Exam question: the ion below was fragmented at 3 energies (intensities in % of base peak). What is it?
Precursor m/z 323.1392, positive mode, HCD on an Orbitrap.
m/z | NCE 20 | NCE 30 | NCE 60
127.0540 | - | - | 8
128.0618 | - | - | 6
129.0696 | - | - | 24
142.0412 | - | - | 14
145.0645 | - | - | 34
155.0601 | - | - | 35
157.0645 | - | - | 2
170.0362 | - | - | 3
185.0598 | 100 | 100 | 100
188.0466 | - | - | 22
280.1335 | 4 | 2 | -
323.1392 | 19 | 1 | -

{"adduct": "[M+H]+", "fragments": "185.0598 C12H9O2+; 145.0645 C10H9O+; 142.0412 C10H6O+; 129.0696 C10H9+", "formula": "C19H18N2O3", "smiles": "COc1cc2ccccc2cc1C(=O)Nc1onc2c1CCCC2"}
